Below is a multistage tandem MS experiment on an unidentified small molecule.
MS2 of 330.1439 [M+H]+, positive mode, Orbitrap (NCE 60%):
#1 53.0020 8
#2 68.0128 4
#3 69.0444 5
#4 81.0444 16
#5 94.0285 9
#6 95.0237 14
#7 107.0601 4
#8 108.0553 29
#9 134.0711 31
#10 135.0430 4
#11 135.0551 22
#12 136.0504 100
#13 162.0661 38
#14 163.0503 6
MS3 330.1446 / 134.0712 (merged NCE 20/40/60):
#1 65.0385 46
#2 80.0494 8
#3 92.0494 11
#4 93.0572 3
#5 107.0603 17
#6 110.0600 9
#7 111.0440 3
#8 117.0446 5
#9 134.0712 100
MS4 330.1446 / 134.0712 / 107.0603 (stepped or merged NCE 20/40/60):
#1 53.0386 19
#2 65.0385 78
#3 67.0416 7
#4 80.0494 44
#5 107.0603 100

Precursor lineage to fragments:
C17H20N3O4+, minus C10H12O4 gives C7H8N3+, minus CHN gives C6H7N2+
Formula	C17H19N3O4
Smiles	COc1cc(C2CC(=O)c3cnc(N)nc3C2)cc(OC)c1OC
